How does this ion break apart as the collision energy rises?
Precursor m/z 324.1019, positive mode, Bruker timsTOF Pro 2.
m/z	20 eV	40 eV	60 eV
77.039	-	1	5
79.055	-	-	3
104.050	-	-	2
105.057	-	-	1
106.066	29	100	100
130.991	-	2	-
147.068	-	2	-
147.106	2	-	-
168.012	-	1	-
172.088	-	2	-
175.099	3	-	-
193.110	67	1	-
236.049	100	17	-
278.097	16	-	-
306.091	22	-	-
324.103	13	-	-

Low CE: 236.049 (C10H10N3O2S+) most intense. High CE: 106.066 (C7H8N+) most intense.
- Adduct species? [M+H]+
- Main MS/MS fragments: 306.091 C14H16N3O3S+, 278.097 C13H16N3O2S+, 236.049 C10H10N3O2S+, 193.110 C11H15NO2+, 106.066 C7H8N+
- Composition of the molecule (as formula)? C14H17N3O4S
- Resolved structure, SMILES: CCC(Cc1ccc(NS(=O)(=O)c2c[nH]cn2)cc1)C(=O)O
